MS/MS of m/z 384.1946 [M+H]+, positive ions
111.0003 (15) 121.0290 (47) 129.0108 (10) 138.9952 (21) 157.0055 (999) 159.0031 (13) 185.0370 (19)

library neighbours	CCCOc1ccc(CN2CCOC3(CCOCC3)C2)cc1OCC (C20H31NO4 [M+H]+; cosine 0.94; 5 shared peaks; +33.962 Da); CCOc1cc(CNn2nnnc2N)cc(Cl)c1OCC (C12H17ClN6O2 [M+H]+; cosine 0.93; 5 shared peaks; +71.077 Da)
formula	C20H30ClNO4
smiles	c1(CN2CCOC3(CCOCC3)C2)cc(Cl)c(OCCC)c(OCC)c1
instrument	Bruker timsTOF Pro 2
collision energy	60 eV
ccs	198.8
